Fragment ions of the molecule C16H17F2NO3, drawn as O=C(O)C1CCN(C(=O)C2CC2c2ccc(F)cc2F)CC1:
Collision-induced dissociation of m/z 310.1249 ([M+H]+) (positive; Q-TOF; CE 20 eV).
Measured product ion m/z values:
mz[84.081]=8
mz[128.072]=9
mz[130.087]=31
mz[153.051]=8
mz[156.066]=8
mz[181.046]=74
mz[222.074]=11
mz[310.126]=100
